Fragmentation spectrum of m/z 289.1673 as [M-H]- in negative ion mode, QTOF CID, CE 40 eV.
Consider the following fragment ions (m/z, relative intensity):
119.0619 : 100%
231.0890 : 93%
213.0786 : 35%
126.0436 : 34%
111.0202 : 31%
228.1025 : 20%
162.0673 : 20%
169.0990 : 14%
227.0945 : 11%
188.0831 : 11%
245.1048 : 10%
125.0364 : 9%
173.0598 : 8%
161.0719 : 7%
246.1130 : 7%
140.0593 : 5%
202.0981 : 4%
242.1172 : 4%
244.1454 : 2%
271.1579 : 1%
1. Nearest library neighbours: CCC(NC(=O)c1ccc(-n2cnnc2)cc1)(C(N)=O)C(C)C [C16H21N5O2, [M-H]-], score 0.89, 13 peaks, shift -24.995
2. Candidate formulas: C15H22N4O2 (+1.0 ppm), C15H30OS2 (+2.6 ppm), C12H23FN4O3 (-2.9 ppm), C14H27ClN2O2 (-5.3 ppm), C10H22F4N4O (+5.5 ppm); 11 CHNOPSFCl formulas within 10 ppm
3. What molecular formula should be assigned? C15H22N4O2
4. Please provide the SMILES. CCC(NC(=O)c1cnc(C2CC2)nc1)(C(N)=O)C(C)C
